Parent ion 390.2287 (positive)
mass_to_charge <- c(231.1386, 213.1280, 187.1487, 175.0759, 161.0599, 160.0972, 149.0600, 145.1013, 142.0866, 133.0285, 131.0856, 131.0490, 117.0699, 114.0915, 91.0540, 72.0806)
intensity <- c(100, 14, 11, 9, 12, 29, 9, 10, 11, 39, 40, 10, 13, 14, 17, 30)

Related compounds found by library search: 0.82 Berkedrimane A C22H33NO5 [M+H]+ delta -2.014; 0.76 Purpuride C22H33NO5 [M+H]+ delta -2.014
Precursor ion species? [M+H-H2O]+
Formula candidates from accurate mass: C19H34FNO7 (+0.1 ppm), C17H35Cl2N7 (-2.7 ppm), C22H33NO6 (+2.9 ppm), C20H30FN5O3 (-3.1 ppm), C11H32F2N9O3P (-3.4 ppm); 24 CHNOPSFCl formulas within 5 ppm
Molecular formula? C22H33NO6
Can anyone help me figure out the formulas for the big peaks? 231.1386 C15H19O2+, 133.0285 C8H5O2+, 131.0856 C10H11+
Peaks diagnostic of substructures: 72.0806 = valine immonium
Name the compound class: Organoheterocyclic compounds > Naphthofurans
Annotated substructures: ester, lactone, amide, alcohol
Propose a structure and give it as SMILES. CC(=O)NC(C(=O)OC1CCC(C)(C)C2CC=C3C(=O)OCC3(O)C12C)C(C)C
State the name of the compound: Berkedrimane B
MS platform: Orbitrap ID-X
Energy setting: NCE 15/20/60 merged
